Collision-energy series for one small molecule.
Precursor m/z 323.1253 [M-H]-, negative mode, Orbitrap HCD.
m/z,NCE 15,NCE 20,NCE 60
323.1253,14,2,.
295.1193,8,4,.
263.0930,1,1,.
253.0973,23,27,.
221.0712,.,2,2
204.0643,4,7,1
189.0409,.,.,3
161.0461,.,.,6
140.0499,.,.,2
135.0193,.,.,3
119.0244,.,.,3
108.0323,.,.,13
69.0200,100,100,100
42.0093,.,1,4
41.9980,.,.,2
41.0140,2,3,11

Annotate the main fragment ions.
253.0973 C15H13N2O2-; 108.0323 C3H2N5-; 69.0200 CHN4-
Based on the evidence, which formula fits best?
C16H16N6O2
What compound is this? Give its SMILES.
COc1ncccc1NC(=O)C(Cc1ccccc1)n1cnnn1
